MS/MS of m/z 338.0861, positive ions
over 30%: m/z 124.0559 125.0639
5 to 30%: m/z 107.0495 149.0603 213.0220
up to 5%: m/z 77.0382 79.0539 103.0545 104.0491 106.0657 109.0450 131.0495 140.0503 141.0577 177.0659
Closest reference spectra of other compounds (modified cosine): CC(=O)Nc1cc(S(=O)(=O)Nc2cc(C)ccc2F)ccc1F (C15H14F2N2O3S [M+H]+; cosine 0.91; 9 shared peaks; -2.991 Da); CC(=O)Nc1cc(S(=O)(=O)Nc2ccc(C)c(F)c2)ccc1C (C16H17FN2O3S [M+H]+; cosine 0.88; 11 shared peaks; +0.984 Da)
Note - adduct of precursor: [M+H]+
Formula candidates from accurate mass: C16H16FNO4S (+1.2 ppm), C9H20ClNO10 (+3.7 ppm), C14H16ClN5OS (+7.2 ppm); 82 CHNOPSFCl formulas within 10 ppm
Neutral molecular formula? C16H16FNO4S
List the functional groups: carboxylic acid; aniline nitrogen; sulfonamide; benzene ring; aryl fluoride
Annotated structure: Cc1ccc(F)c(NS(=O)(=O)c2ccc(CCC(=O)O)cc2)c1
Instrument: Bruker timsTOF Pro 2
CE: 20/40/60 eV combined
Collision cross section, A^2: 164.2
